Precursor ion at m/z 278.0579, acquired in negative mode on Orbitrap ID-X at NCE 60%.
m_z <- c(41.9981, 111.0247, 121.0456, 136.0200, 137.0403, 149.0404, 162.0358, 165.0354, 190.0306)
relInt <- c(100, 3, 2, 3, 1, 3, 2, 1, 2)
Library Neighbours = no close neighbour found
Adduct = [M-H]-
Neutral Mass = 279.0655
Formula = C12H10FN3O4
Fragments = 136.0200 C7H3FNO-; 41.9981 CNO-
Diagnostic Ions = 41.9981 = cyanate
Smiles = NC(=O)C1CC2(NC(=O)NC2=O)c2cc(F)ccc2O1
Name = Fidarestat
